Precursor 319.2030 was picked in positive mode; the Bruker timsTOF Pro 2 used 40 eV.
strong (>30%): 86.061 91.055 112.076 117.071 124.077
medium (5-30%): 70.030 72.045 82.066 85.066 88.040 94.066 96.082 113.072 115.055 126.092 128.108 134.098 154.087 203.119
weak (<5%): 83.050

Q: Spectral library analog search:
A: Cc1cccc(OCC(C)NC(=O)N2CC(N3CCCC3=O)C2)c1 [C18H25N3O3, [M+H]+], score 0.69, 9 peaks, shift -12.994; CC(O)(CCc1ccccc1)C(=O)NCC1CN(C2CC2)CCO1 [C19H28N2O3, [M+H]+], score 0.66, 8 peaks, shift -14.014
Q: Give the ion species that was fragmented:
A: [M+H]+
Q: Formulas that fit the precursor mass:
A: C18H26N2O3 (+4.3 ppm), C16H28F2N2S (+5.0 ppm), C8H24F2N8O3 (+5.6 ppm); 19 CHNOPSFCl formulas within 10 ppm
Q: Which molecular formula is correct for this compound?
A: C18H26N2O3
Q: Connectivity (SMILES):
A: COCC(Cc1ccccc1)NC(=O)N1CCOCC1C1CC1
